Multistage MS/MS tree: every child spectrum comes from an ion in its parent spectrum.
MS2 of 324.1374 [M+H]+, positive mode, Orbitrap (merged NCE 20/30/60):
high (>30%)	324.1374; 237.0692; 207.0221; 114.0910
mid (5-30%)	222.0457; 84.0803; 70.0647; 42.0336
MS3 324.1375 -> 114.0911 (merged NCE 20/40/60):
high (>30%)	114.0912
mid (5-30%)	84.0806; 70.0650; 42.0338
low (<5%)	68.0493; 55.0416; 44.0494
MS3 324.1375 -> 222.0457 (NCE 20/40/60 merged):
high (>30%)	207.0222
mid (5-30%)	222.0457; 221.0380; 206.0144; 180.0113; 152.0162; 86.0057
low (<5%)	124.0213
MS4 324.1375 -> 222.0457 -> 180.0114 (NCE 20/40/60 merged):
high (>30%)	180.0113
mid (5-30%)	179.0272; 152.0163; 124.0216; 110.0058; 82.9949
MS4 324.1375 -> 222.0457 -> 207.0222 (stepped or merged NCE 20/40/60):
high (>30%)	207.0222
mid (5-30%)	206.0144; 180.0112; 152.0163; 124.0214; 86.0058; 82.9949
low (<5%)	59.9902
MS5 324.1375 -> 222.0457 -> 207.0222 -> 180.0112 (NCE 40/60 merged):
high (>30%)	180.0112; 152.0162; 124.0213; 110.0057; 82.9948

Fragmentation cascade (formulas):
C15H22N3O3S+ -(C9H10N2O2S)-> C6H12NO+
C15H22N3O3S+ -(C5H12NO)-> C10H10N2O2S+ -(C2H4N)-> C8H6NO2S+
C15H22N3O3S+ -(C5H12NO)-> C10H10N2O2S+ -(CH3)-> C9H7N2O2S+ -(CHN)-> C8H6NO2S+
- Neutral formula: C15H21N3O3S
- Any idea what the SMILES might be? COc1ccc(OC)c2sc(NCCN3CCOCC3)nc12
